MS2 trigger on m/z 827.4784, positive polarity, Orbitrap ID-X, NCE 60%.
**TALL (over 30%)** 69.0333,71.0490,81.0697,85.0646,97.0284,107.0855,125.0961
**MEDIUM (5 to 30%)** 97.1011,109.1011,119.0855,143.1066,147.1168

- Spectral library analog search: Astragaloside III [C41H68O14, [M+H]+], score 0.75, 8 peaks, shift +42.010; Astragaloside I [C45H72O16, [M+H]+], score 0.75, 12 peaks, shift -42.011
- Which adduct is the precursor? [M+H]+
- Give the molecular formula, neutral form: C43H70O15
- What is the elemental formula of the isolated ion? C43H71O15+
- Peak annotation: 125.0961 C8H13O+, 107.0855 C8H11+, 71.0490 C4H7O+
- Canonical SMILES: CC(=O)OC1C(O)COC(OC2CCC34CC35CCC3(C)C(C6(C)CCC(C(C)(C)O)O6)C(O)CC3(C)C5CC(OC3OC(CO)C(O)C(O)C3O)C4C2(C)C)C1O
- Can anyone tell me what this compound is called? Isoastragaloside II
- Known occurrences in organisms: Astragalus mongholicus, Astragalus membranaceus, among others
